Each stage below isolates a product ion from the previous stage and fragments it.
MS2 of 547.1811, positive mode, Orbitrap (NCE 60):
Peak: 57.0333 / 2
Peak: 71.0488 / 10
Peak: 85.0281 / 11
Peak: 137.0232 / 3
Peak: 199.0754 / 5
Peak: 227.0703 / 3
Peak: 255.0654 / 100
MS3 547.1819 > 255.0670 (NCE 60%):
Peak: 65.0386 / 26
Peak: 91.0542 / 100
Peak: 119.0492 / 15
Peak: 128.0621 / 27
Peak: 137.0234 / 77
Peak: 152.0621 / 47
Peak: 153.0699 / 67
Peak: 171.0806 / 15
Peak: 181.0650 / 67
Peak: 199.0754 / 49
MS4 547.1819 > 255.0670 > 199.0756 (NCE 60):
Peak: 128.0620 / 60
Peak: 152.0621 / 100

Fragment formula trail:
C27H31O12+ -(C12H20O8)-> C15H11O4+ -(C2O2)-> C13H11O2+
ADDUCT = [M+H]+
FORMULA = C27H30O12
CLASS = Isoflavonoid O-glycosides
SMILES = CC1OC(Oc2ccc(-c3coc4cc(OC5OC(C)C(O)C(O)C5O)ccc4c3=O)cc2)C(O)C(O)C1O
MAIN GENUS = Streptomyces
